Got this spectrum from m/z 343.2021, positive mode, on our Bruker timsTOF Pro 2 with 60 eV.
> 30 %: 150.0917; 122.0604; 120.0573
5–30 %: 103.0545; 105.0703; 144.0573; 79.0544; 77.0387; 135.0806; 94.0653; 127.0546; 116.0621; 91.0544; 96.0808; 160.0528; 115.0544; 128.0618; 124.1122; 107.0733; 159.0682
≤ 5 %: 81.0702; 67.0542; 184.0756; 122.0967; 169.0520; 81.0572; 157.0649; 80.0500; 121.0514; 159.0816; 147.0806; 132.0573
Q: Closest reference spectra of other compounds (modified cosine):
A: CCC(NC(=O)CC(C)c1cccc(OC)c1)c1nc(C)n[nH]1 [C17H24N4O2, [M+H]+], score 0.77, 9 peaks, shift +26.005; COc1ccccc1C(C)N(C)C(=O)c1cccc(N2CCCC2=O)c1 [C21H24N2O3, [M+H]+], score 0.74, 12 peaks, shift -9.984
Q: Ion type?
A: [M+H]+
Q: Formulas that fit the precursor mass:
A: C20H26N2O3 (+1.4 ppm), C13H31N2O6P (+8.3 ppm), C18H25F3N2O (+8.5 ppm), C15H24F2N6O (-9.2 ppm); 39 CHNOPSFCl formulas within 10 ppm
Q: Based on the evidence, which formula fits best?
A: C20H26N2O3
Q: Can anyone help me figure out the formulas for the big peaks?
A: 150.0917 C9H12NO+, 122.0604 C7H8NO+, 120.0573 C8H8O+
Q: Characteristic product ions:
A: 77.0387 = phenyl
Q: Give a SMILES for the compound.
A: CCn1c(C)cc(C(=O)N2CC(O)CC2c2cccc(OC)c2)c1C
Q: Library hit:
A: 1-(1-ethyl-2,5-dimethyl-1H-pyrrole-3-carbonyl)-5-(3-methoxyphenyl)pyrrolidin-3-ol
